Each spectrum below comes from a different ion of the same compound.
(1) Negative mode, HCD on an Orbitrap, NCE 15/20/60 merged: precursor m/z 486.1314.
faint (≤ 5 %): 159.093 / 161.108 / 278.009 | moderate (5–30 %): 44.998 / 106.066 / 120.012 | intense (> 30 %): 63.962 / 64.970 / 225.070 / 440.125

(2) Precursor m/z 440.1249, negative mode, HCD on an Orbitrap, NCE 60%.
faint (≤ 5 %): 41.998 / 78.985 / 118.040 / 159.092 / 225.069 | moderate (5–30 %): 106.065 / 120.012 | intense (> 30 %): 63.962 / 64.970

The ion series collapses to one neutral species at 441.1332 from 486.1314 as [M+HCOO]-, 441.1322 from 440.1249 as [M-H]-.
{"formula": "C20H22F3N3O3S", "fragments": "from the [M+HCOO]- precursor, 440.125 C20H21F3N3O3S-, 120.012 C3H6NO2S-, 106.066 C7H8N-, 64.970 HO2S-, 63.962 O2S-", "smiles": "O=C(NCCS(=O)(=O)N1CCN(c2ccccc2)CC1)c1ccccc1C(F)(F)F"}
